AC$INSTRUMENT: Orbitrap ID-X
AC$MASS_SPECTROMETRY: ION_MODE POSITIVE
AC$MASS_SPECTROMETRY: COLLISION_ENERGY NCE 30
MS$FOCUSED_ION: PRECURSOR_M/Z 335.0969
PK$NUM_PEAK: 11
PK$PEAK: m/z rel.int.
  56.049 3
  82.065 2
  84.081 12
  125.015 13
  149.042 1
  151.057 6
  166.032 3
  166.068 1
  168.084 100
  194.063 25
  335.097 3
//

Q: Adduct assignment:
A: [M+H]+
Q: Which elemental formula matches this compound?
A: C17H19ClN2OS
Q: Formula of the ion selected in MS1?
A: C17H20ClN2OS+
Q: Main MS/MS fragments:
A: 194.063 C10H12NOS+, 168.084 C9H14NS+, 151.057 C9H11S+, 125.015 C7H6Cl+, 84.081 C5H10N+
Q: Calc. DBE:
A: 9
Q: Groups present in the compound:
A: urea; benzene ring; piperidine; thiophene; aryl chloride
Q: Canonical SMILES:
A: O=C(NCc1ccc(Cl)cc1)N1CCC(c2ccsc2)CC1
